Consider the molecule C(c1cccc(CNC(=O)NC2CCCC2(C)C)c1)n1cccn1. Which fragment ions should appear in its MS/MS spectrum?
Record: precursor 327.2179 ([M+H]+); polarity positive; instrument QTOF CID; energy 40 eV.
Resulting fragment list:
[171.092,1.00] [C11H11N2+] [120.082,0.86] [C8H10N+] [163.087,0.25] [C9H11N2O+] [112.113,0.25] [C7H14N+] [146.061,0.11] [C9H8NO+] [95.086,0.11] [C7H11+]
[144.081,0.08] [156.069,0.06] [C10H8N2+] [105.071,0.05] [C8H9+] [97.102,0.05] [C7H13+] [91.055,0.04] [C7H7+] [170.085,0.04] [C11H10N2+]
[93.070,0.04] [C7H9+] [103.055,0.03] [C8H7+] [119.074,0.02] [C8H9N+]
Ion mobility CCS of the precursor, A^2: 180.4
